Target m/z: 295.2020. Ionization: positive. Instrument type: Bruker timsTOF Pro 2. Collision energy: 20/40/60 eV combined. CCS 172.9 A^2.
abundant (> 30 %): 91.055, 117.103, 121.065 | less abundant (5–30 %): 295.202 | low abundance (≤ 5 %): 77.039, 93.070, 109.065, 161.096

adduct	[M+H]+
neutral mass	294.1943
candidate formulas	C16H26N2O3 (+1.3 ppm), C14H31O4P (-4.3 ppm), C10H27N6O2P (+4.8 ppm), C9H23FN8O2 (+6.5 ppm), C16H29ClF2 (+7.3 ppm); 13 CHNOPSFCl formulas within 10 ppm
formula	C16H26N2O3
fragments	121.065 C8H9O+; 117.103 C5H13N2O+; 91.055 C7H7+
rdbe	5
smiles	O=C(CNC(C)(CO)Cc1ccccc1OC)NC(C)C
